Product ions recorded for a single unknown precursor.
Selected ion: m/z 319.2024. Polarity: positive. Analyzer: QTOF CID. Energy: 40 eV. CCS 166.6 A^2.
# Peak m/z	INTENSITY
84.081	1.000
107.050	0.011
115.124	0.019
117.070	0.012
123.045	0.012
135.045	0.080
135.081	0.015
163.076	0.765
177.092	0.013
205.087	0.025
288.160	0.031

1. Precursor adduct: [M+H]+
2. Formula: C18H26N2O3
3. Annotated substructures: amide, secondary amine, benzene ring, piperidine
4. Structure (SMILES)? CNC1CCCN(C(=O)CCc2ccc3c(c2)OCCCO3)C1
5. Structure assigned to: 3-(3,4-dihydro-2H-1,5-benzodioxepin-7-yl)-1-[3-(methylamino)piperidin-1-yl]propan-1-one
